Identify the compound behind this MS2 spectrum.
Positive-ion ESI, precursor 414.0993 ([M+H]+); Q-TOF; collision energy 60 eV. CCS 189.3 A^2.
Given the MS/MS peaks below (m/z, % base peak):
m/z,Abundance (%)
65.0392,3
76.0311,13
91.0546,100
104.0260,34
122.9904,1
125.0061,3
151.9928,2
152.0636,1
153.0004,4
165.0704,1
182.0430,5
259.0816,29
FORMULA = C19H18F3NO4S
GROUPS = amide, sulfone, alcohol, benzene ring, pyrrolidine, trifluoromethyl
SMILES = O=C(c1cccc(S(=O)(=O)Cc2ccccc2)c1)N1CCC(O)(C(F)(F)F)C1
